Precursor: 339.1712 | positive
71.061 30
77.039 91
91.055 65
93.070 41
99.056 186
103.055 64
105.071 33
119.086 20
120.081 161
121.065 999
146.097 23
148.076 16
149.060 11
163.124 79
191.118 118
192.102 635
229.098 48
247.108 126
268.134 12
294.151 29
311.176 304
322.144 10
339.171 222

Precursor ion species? [M+H]+
What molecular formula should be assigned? C20H22N2O3
Which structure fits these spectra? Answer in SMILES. Cc1cccc(C2C(=O)NCCN2C(=O)Cc2ccc(C)c(O)c2)c1
Instrument: Bruker timsTOF Pro 2
CE: stepped 20/40/60 eV
Collision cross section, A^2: 187.4
